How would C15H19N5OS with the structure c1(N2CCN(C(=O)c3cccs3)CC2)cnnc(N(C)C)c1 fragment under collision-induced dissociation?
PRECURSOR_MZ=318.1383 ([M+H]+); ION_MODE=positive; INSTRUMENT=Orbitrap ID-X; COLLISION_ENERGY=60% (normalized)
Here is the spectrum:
110.990/100 (C5H3OS+);
180.048/49 (C9H10NOS+);
70.065/27 (C4H8N+);
165.113/10 (C8H13N4+);
318.139/4 (C15H20N5OS+);
151.098/4 (C7H11N4+);
42.034/3 (C2H4N+);
137.094/3 (C7H11N3+);
135.026/3;
140.081/3;
136.021/2 (C7H6NS+)
